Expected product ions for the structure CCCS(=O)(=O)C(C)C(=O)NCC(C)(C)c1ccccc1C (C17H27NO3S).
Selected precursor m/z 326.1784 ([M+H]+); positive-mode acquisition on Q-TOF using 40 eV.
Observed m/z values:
105.070:100 127.100:13 112.076:12 119.086:7 72.081:4 103.055:4 163.043:3 77.039:3
Ion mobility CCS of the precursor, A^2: 173.8
